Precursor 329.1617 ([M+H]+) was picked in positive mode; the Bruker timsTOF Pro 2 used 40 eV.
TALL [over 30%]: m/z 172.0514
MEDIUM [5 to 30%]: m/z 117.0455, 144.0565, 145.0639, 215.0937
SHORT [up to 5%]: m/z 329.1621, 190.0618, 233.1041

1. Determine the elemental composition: C17H20N4O3
2. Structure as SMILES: Nc1ncnc2cc(C(=O)N3CCOCC3C3CCCO3)ccc12
